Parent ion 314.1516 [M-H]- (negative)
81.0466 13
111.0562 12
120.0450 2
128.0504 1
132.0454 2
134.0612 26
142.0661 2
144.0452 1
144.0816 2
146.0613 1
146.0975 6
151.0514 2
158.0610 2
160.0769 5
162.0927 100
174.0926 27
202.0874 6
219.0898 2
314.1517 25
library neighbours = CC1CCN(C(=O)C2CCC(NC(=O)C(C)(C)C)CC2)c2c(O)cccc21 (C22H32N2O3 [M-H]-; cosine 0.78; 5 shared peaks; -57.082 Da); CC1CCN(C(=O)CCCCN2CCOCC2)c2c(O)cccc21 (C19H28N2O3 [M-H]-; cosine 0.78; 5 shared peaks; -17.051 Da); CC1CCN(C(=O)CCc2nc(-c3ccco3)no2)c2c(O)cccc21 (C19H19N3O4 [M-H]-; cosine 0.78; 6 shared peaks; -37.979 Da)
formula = C17H21N3O3
fragments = 174.0926 C11H12NO-, 162.0927 C10H12NO-, 134.0612 C8H8NO-
smiles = CC1CCN(C(=O)COCc2ccnn2C)c2c(O)cccc21
instrument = Bruker timsTOF Pro 2
collision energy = stepped 20/40/60 eV
ccs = 177.3
